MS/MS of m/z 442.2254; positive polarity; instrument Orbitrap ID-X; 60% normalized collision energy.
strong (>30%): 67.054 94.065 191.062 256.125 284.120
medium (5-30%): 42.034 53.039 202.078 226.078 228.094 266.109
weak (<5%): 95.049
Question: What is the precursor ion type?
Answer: [M+H]+
Question: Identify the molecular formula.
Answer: C23H28FN5O3
Question: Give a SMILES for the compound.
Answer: CCOC(=O)N1CCN(C(=O)C2CCCN(c3ccc(-c4ccc(F)cc4)nn3)C2)CC1
